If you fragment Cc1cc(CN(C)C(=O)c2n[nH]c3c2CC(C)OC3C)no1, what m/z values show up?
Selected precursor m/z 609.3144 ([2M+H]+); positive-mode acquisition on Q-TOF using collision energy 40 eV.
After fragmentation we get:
Large [above 30% of base peak]:
179.0838 287.1498 [C15H19N4O2+] 305.1601 [C15H21N4O3+]
Medium [5-30%]:
127.0886 [C6H11N2O+] 161.0710 [C9H9N2O+] 180.0795 222.1232 [C11H16N3O2+]
Small [below 5%]:
162.0679 [C8H8N3O+] 181.0862 197.0938 244.1065 [C13H14N3O2+]
